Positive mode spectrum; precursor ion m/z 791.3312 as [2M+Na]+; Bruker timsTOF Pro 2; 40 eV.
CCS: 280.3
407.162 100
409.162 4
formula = C18H28N2O5S
